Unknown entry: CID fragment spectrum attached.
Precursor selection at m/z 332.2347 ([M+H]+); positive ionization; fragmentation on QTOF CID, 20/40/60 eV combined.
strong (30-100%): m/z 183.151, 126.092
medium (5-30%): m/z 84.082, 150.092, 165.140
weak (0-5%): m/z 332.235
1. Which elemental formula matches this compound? C19H29N3O2
2. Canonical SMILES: O=C(c1cc(CC(C)C)c[nH]1)N1CCCC1CN(C(C)=O)C1CC1
